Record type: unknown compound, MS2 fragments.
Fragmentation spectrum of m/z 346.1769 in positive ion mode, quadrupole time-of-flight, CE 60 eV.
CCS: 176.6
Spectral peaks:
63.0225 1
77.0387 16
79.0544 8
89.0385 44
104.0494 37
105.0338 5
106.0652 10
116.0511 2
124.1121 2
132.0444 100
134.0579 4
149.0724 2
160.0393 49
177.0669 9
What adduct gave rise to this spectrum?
[M+H]+
What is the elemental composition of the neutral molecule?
C18H23N3O4
Identify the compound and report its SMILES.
NC(=O)NCc1ccc(C(=O)N2C(C(=O)O)CC3CCCCC32)cc1
